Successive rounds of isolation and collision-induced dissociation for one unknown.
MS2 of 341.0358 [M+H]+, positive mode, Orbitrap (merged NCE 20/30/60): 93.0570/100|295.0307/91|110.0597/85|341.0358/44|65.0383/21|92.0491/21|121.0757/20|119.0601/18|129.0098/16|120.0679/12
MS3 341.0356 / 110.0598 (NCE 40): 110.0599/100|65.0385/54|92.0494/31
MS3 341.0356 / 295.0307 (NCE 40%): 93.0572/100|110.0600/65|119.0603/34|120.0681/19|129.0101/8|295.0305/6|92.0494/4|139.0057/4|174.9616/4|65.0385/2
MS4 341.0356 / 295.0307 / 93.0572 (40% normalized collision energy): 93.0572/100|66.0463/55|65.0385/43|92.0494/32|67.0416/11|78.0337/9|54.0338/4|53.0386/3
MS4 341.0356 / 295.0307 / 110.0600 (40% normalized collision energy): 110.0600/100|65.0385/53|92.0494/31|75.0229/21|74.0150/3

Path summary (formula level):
C14H14ClN2O4S+, minus CH2O2 gives C13H12ClN2O2S+, minus C7H5ClNO2S gives C6H7N+
1. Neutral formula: C14H13ClN2O4S
2. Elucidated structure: S(=O)(=O)(c1cccc(Cl)c1)N(CC(=O)O)Cc1ccccn1
